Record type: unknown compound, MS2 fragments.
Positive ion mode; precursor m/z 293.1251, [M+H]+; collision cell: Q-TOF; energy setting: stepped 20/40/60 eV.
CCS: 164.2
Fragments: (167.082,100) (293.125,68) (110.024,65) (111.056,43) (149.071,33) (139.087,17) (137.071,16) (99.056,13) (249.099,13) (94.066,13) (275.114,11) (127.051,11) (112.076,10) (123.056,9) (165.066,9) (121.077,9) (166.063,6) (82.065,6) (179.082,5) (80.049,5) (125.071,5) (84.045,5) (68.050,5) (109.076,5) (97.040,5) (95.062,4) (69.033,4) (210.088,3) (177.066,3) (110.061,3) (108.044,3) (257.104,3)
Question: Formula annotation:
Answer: C13H16N4O4
Question: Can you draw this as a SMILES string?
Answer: Cc1conc1C(=O)NC1COCC1Oc1cnn(C)c1
